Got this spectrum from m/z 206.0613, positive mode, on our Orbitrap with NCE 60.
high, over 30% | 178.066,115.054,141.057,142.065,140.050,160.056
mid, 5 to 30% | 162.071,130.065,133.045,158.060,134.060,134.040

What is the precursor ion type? [M+H]+
Neutral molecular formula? C11H8FNO2
Translate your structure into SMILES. c1(C)cc(F)c2ncc(C(=O)O)cc2c1
